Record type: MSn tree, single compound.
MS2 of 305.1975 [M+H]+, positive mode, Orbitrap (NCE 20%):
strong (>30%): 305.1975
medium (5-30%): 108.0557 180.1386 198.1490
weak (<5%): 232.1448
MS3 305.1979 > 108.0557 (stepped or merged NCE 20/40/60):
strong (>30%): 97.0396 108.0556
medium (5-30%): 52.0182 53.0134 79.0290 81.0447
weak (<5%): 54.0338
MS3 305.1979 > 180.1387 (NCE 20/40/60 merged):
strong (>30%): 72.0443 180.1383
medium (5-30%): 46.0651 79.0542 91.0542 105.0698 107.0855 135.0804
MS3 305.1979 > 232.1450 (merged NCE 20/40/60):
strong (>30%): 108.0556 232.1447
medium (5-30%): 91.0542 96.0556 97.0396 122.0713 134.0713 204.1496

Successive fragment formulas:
C16H25N4O2+ -(C11H19NO2)-> C5H6N3+
C16H25N4O2+ -(C5H7N3O)-> C11H18NO+
C16H25N4O2+ -(C3H7NO)-> C13H18N3O+
{"formula": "C16H24N4O2", "smiles": "CN(C)C(=O)C1CCC(C2CCN(c3ncccn3)CC2)O1"}
